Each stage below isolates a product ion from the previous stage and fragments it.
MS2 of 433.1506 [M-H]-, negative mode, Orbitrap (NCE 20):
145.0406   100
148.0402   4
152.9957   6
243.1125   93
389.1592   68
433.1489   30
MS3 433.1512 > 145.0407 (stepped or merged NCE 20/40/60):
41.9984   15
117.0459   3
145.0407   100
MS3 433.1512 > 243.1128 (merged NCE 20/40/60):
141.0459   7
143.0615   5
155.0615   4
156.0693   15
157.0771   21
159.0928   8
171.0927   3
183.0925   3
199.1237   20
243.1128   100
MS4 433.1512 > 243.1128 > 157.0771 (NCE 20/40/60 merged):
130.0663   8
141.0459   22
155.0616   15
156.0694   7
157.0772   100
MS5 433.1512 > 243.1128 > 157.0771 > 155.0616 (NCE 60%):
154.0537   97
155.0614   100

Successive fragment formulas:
C23H21N4O5- -(C15H16N2O4)-> C8H5N2O-
C23H21N4O5- -(C9H6N2O3)-> C14H15N2O2- -(C4H6O2)-> C10H9N2- -(H2)-> C10H7N2-
FORMULA: C23H22N4O5
SMILES: CC1(C)NC2N(C1=O)c1ccccc1C2(O)CC(C(=O)O)n1cnc2ccccc2c1=O
NAME: Tryptoquivaline Q
